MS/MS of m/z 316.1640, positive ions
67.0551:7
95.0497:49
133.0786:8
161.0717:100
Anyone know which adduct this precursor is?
[M+Na]+
Elemental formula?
C15H23N3O3
Precursor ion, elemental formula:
C15H23N3NaO3+
Which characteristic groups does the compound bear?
carboxylic acid; amide; piperidine; pyrazole
Proposed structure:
Cc1nn(C)c(C)c1C(=O)N1CCCC(CCC(=O)O)C1
MS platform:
Bruker timsTOF Pro 2
Which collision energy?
40 eV
CCS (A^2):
178.0
